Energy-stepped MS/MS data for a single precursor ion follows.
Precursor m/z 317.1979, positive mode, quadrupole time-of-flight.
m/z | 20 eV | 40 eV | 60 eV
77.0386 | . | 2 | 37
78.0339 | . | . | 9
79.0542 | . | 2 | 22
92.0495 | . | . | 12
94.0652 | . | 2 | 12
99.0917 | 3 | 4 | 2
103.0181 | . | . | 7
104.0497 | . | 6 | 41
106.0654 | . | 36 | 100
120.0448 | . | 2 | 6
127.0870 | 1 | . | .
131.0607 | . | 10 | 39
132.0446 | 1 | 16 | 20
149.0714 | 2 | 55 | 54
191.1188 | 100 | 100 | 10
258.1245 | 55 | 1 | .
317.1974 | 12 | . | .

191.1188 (C11H15N2O+) is most intense at low collision energy but is overtaken by 106.0654 (C7H8N+) at high collision energy.
Adduct	[M+H]+
Fragments	258.1245 C14H16N3O2+; 191.1188 C11H15N2O+; 149.0714 C8H9N2O+; 132.0446 C8H6NO+; 131.0607 C8H7N2+; 106.0654 C7H8N+; 104.0497 C7H6N+; 94.0652 C6H8N+
Formula	C17H24N4O2
Smiles	CCCCc1noc(CNc2cccc(C(=O)NC(C)C)c2)n1
